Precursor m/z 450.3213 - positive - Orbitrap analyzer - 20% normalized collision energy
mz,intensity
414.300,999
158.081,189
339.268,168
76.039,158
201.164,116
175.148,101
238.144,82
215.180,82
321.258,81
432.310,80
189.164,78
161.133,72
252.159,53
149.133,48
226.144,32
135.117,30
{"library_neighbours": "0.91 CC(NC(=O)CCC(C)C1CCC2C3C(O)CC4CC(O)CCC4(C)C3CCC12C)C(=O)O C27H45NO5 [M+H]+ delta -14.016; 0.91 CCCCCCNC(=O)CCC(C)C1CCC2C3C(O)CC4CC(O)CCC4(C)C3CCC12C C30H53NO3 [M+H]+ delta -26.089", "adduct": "[M+H]+", "formula": "C26H43NO5", "fragments": "414.300 C26H40NO3+, 339.268 C24H35O+, 201.164 C15H21+, 158.081 C7H12NO3+, 76.039 C2H6NO2+", "class": "Steroids and steroid derivatives / Bile acids, alcohols and derivatives", "np_class": "Terpenoids > Steroids", "smiles": "C(C)(CCC(=O)NCC(=O)O)C1CCC2C3C(O)CC4CC(O)CCC4(C)C3CCC12C", "reported_from": "Homo sapiens"}
